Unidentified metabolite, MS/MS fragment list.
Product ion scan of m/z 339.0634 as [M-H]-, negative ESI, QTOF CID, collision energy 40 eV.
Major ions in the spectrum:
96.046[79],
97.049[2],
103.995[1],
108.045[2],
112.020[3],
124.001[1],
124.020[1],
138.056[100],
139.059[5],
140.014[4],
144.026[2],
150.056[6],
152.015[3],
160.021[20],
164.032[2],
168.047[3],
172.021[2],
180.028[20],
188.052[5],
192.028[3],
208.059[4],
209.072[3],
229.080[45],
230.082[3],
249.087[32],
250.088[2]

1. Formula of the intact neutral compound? C12H15F3N2O4S
2. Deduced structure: O=C(NC1(C(=O)O)CCSC1)C1CC(=O)N(CC(F)(F)F)C1
